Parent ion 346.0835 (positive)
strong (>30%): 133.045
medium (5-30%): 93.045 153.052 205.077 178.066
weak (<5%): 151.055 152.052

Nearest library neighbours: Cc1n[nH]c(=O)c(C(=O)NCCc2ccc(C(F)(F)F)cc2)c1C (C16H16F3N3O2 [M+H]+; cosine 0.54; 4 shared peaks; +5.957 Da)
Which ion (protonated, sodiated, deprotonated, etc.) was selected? [M+H]+
Suggest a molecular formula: C14H14F3N3O2S
Key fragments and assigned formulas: 178.066 C13H8N+; 93.045 C5H5N2+
Structure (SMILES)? CC(Nc1ncccc1S(N)(=O)=O)c1ccccc1C(F)(F)F
Instrument: Bruker timsTOF Pro 2
Which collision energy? 60 eV
CCS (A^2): 168.3
